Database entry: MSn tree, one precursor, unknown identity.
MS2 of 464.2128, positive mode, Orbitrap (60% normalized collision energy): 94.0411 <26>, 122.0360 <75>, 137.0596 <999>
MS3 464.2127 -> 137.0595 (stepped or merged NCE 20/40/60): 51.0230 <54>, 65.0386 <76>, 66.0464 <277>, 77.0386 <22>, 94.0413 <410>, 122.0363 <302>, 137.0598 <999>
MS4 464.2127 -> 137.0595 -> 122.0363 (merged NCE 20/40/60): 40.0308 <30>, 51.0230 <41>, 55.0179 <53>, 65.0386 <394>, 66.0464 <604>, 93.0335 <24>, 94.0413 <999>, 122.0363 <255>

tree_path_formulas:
C20H34NO11+ -(C12H25NO9)-> C8H9O2+ -(CH3)-> C7H6O2+
State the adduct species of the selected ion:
[M+NH4]+
What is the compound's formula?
C20H30O11
How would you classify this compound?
Benzenoids / Benzene and substituted derivatives
Which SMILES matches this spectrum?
CCC(C)(O)C(O)C(=O)OCc1ccc(OC2OC(CO)C(O)C(O)C2O)c(OC)c1
